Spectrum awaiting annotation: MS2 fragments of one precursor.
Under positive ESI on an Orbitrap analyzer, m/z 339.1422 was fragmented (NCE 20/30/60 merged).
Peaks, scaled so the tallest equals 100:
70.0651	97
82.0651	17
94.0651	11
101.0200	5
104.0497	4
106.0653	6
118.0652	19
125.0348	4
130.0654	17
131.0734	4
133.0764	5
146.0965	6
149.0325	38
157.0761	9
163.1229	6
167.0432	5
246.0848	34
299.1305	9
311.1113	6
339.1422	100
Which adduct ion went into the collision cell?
[M+H]+
Neutral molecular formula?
C16H17F3N4O
Give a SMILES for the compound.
O=C(Cn1ccc(C(F)(F)F)n1)N1CCC(Nc2ccccc2)C1
